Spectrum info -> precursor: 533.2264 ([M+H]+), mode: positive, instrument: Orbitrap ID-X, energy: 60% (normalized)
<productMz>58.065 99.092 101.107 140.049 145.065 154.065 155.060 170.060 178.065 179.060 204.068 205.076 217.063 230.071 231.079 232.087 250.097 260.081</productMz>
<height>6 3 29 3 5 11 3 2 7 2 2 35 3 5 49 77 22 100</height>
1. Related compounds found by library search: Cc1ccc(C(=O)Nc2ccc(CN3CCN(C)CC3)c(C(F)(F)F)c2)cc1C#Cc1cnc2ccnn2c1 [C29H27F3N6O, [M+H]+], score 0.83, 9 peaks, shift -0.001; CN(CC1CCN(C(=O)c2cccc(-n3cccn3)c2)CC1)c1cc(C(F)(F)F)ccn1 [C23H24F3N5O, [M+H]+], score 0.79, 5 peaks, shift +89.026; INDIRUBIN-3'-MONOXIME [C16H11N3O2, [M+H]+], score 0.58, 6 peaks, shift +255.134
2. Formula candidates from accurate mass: C26H34ClFN6OS (+0.7 ppm), C29H27F3N6O (-1.4 ppm), C24H39ClFN4O2PS (-2.4 ppm), C21H34FN6O7P (-3.6 ppm), C17H33F5N4O9 (+4.4 ppm); 202 CHNOPSFCl formulas within 5 ppm
3. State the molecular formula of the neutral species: C29H27F3N6O
4. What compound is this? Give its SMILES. Cc1ccc(C(=O)Nc2ccc(CN3CCN(C)CC3)c(C(F)(F)F)c2)cc1C#Cc1cnc2cccnn12
5. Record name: Ponatinib
